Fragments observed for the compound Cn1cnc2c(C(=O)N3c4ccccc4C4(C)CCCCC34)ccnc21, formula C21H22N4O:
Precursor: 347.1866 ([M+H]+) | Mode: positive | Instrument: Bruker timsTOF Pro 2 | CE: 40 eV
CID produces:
132.056,556; 150.067,41; 160.051,999; 172.076,31; 178.062,56;
261.114,29; 313.146,29; 329.177,41
